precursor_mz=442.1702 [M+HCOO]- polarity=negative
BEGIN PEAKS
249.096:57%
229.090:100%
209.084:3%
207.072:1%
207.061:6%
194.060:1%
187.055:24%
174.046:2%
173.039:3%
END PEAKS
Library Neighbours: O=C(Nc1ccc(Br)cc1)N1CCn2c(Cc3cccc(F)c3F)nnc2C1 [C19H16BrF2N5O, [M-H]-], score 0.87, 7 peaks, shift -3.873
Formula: C21H21F2N5O
Smiles: O=C(NCCc1ccccc1)N1CCn2c(Cc3cccc(F)c3F)nnc2C1
Instrument: Bruker timsTOF Pro 2
Collision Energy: 40 eV
Ccs: 201.6
